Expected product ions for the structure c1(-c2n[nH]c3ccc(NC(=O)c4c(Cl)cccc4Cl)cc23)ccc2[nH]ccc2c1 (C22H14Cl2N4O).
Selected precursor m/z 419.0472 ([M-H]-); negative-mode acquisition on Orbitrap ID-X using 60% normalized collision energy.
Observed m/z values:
{[273.0771,100%]; [244.0631,73%]; [272.0692,66%]}
